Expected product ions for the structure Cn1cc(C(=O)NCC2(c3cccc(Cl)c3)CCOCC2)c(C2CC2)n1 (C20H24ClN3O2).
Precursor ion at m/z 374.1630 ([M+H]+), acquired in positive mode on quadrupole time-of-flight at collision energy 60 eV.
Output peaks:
strong (>30%): 80.0499 94.0657 [C6H8N+] 121.0766 [C7H9N2+] 149.0713 [C8H9N2O+]
medium (5-30%): 77.0392 [C6H5+] 93.0449 [C5H5N2+] 93.0575 [C6H7N+] 104.0498 [C7H6N+] 105.0454 [C6H5N2+] 106.0528 [C6H6N2+] 108.0444
weak (<5%): 92.0495 [C6H6N+] 95.0608 [C5H7N2+] 119.0609 [C7H7N2+] 125.0158 [C7H6Cl+] 134.0478
CCS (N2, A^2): 188.4
